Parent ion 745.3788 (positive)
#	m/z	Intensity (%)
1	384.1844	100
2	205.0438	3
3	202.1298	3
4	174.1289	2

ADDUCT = [2M+Na]+
NEUTRAL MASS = 361.1936
FORMULA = C18H27N5OS
GROUPS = urea, piperidine, pyrazole, thiazole
SMILES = c1(C2CCN(C(=O)NC(C)c3csc(CC)n3)CC2)cnn(CC)c1
NAME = N-[1-(2-ethyl-1,3-thiazol-4-yl)ethyl]-4-(1-ethyl-1H-pyrazol-4-yl)piperidine-1-carboxamide
INSTRUMENT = Bruker timsTOF Pro 2
COLLISION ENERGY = 60 eV
CCS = 273.7
